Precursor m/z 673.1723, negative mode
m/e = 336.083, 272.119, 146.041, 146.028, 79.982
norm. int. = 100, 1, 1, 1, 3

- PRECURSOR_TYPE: [2M-H]-
- Which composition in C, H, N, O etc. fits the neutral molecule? C15H16FN3O3S
- Which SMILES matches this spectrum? NS(=O)(=O)CC1CCN(C(=O)c2ccc(F)c3ccncc23)C1
- MS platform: Bruker timsTOF Pro 2
- Collision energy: stepped 20/40/60 eV
- Collision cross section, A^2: 241.6
